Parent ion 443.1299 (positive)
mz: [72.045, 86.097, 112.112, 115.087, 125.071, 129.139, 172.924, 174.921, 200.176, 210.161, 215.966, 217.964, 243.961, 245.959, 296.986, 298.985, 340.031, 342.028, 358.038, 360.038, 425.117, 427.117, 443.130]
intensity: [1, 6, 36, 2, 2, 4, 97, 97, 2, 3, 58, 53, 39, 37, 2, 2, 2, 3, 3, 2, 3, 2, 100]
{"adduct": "[M+H]+", "formula": "C18H27BrN4O4", "groups": "amide, tertiary amine, piperidine, furan, aryl bromide", "smiles": "N(C(=O)CN(C)C(=O)c1ccc(Br)o1)C(C)C(=O)NCCN1CCCCC1", "instrument": "Bruker timsTOF Pro 2", "collision_energy": "20/40/60 eV combined", "ccs": "190.1"}
